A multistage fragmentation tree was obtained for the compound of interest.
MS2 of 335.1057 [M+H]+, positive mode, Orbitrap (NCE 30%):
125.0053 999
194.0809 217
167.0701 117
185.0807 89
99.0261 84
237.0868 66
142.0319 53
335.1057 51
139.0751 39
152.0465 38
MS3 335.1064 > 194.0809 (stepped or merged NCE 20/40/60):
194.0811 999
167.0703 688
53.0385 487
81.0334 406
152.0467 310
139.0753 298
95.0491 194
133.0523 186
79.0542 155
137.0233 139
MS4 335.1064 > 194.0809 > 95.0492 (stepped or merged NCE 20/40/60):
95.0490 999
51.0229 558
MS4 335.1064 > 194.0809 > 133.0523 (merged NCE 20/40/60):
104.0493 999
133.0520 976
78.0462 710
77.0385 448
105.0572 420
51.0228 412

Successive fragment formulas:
C16H19N2O4S+ -(C6H7NOS)-> C10H12NO3+ -(C2H5O2)-> C8H7NO+
Formula	C16H18N2O4S
Name	3-methyl-N'-(3,4,5-trimethoxybenzylidene)-2-thiophenecarbohydrazide
Smiles	COc1cc(C=NNC(=O)c2sccc2C)cc(OC)c1OC
